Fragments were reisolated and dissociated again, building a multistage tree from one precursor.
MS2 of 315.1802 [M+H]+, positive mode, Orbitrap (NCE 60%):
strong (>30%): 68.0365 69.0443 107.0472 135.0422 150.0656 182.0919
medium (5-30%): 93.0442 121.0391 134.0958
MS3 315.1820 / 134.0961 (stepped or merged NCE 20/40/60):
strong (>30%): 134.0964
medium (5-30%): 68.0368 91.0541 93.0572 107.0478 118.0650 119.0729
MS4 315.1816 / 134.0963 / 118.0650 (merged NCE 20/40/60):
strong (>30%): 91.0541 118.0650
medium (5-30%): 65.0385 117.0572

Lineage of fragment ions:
C17H23N4O2+, minus C8H11N3O2 gives C9H12N+, minus CH4 gives C8H8N+
Formula: C17H22N4O2
Annotation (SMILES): COCc1nc(OC)cc(N2CC(C)(C)C2c2cccnc2)n1
